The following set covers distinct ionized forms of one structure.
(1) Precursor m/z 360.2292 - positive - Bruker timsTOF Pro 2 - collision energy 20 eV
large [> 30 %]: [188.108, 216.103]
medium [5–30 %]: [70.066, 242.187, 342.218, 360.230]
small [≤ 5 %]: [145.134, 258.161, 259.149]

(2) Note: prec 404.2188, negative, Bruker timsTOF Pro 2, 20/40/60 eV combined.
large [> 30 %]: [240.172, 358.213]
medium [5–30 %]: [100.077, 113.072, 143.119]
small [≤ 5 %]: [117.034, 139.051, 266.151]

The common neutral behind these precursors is 359.2219 from 360.2292 as [M+H]+, 359.2206 from 404.2188 as [M+HCOO]-.
1. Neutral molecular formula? C20H29N3O3
2. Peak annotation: from the [M+HCOO]- precursor, 358.213 C20H28N3O3-, 240.172 C12H22N3O2-, 143.119 C7H15N2O-, 113.072 C5H9N2O-, 100.077 C5H10NO-
3. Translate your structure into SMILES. CC(C)(C)C(=O)NCCNC(=O)C1CCCN1C(=O)Cc1ccccc1
4. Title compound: 2,2-dimethyl-N-(2-{[1-(2-phenylacetyl)pyrrolidin-2-yl]formamido}ethyl)propanamide
